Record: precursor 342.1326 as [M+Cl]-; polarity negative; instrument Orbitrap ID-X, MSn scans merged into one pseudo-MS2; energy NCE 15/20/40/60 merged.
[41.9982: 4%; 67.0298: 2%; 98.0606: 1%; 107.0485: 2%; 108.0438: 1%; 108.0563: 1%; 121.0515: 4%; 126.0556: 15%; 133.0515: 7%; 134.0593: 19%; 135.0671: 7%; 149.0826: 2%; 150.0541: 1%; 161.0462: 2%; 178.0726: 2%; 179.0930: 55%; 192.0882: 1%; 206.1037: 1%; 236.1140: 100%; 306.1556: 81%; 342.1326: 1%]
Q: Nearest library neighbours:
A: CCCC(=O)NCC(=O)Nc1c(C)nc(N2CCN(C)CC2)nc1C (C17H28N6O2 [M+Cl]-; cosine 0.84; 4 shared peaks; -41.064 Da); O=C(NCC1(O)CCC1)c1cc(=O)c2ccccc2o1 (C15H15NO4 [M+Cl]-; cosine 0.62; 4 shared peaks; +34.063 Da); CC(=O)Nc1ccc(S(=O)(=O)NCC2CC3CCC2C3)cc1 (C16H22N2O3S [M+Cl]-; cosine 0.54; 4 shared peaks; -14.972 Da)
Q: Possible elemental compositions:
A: C13H25NO7 (+0.3 ppm), C9H22ClN9O (-1.3 ppm), C14H24ClF2N3 (+1.7 ppm), C12H23F2N5S (-3.3 ppm), C14H21N5O3 (-4.0 ppm); 9 CHNOPSFCl formulas within 5 ppm
Q: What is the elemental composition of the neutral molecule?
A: C14H21N5O3
Q: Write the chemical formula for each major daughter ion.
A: 306.1556 C14H20N5O3-; 236.1140 C10H14N5O2-; 179.0930 C8H11N4O-
Q: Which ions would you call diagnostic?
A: 41.9982 = cyanate
Q: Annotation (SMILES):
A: CCCC(=O)NCC(=O)Nc1cnc(N2CCOCC2)nc1
